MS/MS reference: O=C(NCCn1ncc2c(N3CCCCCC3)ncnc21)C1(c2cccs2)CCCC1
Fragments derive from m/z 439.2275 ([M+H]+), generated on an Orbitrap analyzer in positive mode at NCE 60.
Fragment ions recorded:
- dominant (above 30% of base peak): 218.1400
- intermediate (5-30%): 67.0541,72.0442,97.0105,148.0616,151.0574,222.0947
- minor (below 5%): 55.0541,136.0616,287.1617
